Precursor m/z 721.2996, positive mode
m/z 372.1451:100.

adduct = [2M+Na]+
neutral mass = 349.1557
formula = C18H24ClN3O2
instrument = Bruker timsTOF Pro 2
collision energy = 20 eV
ccs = 260.2
